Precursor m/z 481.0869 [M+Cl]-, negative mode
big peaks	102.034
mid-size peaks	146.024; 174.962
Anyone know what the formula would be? C21H23ClN4O3S. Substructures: tertiary amine; sulfonamide; benzene ring; pyrrolidine; aryl chloride. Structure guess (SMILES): O=c1c2ccccc2c(CNS(=O)(=O)c2cccc(Cl)c2)nn1CCN1CCCC1. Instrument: Orbitrap ID-X. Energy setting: 60% (normalized).
